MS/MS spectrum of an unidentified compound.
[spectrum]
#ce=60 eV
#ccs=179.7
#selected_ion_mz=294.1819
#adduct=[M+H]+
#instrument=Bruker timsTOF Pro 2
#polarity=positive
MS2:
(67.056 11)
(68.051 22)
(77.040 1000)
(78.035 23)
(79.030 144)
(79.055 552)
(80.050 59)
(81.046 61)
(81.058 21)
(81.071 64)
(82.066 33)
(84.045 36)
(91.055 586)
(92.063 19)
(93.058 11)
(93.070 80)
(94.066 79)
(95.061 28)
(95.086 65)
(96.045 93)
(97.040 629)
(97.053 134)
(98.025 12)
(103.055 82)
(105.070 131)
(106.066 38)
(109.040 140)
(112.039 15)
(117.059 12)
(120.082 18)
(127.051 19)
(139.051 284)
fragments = 139.051 C6H7N2O2+; 97.040 C4H5N2O+; 91.055 C7H7+; 79.055 C6H7+; 77.040 C6H5+
formula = C15H23N3O3
groups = methoxy; urea
smiles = COCC1(C2CCC2)CN(C(=O)NCc2cnc(C)o2)C1
